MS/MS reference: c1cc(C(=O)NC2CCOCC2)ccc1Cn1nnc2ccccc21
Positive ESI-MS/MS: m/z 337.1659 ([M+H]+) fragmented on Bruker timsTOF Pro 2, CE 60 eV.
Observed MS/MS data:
152.0620 100 / 89.0397 98 / 121.0309 11 / 179.0688 8 / 90.0483 7 / 153.0702 3
CCS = 191.7
